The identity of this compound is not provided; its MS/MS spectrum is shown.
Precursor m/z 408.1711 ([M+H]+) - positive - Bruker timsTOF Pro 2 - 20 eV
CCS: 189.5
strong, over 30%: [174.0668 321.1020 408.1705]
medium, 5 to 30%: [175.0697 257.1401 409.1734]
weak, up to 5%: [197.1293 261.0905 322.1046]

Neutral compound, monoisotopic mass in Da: 407.1627. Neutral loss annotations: C4H9NO (morpholine) to 321.1020. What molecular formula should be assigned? C18H25N5O4S. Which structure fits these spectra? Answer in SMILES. Cn1ncc(C(=O)N2CCCC(S(=O)(=O)N3CCOCC3)C2)c1-n1cccc1.
